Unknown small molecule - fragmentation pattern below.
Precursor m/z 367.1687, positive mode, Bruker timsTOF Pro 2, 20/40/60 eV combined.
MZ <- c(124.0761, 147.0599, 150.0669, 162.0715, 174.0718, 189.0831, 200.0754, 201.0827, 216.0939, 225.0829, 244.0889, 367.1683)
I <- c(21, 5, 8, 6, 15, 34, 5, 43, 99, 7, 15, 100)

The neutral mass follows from [M+H]+ as 367.1687 - 1.0073 = 366.1614 Da.
Taking C19H19FN6O from the 75 candidates at 10 ppm (+2.7 ppm error, RDBE 13).
Product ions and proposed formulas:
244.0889 C13H11FN3O+, loss of C6H9N3
216.0939 C12H11FN3+, loss of C7H9N3O
201.0827 C12H10FN2+, loss of C7H10N4O
200.0754 C12H9FN2+, loss of C7H11N4O
189.0831 C11H10FN2+, loss of C8H10N4O
174.0718 C11H9FN+, loss of C8H11N5O
150.0669 C7H8N3O+, loss of C12H12FN3
Portions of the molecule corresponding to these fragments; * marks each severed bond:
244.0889 *C(=O)N1CCc2c(ncn2-c2ccc(F)cc2)C1
216.0939 *N1CCc2c(ncn2-c2ccc(F)cc2)C1
201.0827 *CCc1c(C*)ncn1-c1ccc(F)cc1
200.0754 *CCc1c(C*)ncn1-c1ccc(F)cc1
Taken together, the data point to O=C(c1cn(C2CCC2)nn1)N1CCc2c(ncn2-c2ccc(F)cc2)C1 (C19H19FN6O).
